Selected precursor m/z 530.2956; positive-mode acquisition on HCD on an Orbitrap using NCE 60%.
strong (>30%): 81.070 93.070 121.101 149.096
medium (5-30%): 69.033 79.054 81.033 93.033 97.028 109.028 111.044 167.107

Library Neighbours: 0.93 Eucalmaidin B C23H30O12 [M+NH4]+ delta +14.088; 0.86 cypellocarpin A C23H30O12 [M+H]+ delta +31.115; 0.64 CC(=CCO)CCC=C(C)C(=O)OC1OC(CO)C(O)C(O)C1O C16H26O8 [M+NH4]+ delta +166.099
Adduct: [M+NH4]+
Neutral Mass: 512.2621
Formula: C26H40O10
Fragments: 149.096 C10H13O+; 121.101 C9H13+; 93.070 C7H9+
Class: Lipids and lipid-like molecules / Saccharolipids
Name: Cuniloside B
Smiles: C1C=C(C(=O)OC2OC(COC(=O)C3=CCC(C(C)(C)O)CC3)C(O)C(O)C2O)CCC1C(C)(C)O
